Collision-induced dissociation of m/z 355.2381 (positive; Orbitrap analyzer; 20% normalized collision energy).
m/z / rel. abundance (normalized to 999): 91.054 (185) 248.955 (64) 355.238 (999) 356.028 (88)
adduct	[M+H]+
neutral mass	354.2307
formula	C22H30N2O2
smiles	OCCCN1CCN(CCCOc2ccccc2-c2ccccc2)CC1
name	3-{4-[3-([1,1'-biphenyl]-2-yloxy)propyl]-1-piperazinyl}-1-propanol
